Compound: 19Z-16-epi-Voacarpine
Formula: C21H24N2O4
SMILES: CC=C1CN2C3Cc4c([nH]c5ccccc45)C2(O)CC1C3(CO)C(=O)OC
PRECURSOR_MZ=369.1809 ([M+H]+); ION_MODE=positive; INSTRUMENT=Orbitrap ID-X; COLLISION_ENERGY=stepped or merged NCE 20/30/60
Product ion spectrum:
Dominant (>30%)	166.0863 [C9H12NO2+]; 369.1810 [C21H25N2O4+]
Intermediate (5-30%)	130.0650 [C9H8N+]; 132.0806 [C9H10N+]; 152.0705 [C8H10NO2+]; 174.0915 [C11H12NO+]; 184.0758 [C12H10NO+]; 201.1025 [C12H13N2O+]; 265.1338 [C17H17N2O+]
Minor (<5%)	106.0649 [C7H8N+]; 144.0806 [C10H10N+]; 151.0627 [C8H9NO2+]; 159.0916 [C10H11N2+]; 238.1078 [C12H16NO4+]; 327.1707 [C19H23N2O3+]; 351.1704 [C21H23N2O3+]
